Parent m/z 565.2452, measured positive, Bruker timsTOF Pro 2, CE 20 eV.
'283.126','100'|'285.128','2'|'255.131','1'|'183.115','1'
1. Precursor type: [2M+H]+
2. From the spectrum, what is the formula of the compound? C11H17F3N2O3
3. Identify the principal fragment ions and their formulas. 283.126 C11H18F3N2O3+
4. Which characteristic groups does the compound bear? amide, lactam, trifluoromethyl
5. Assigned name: 3-methyl-4-[3-(2,2,2-trifluoroethoxy)propanoyl]-1,4-diazepan-2-one
6. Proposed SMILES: CC1C(=O)NCCCN1C(=O)CCOCC(F)(F)F
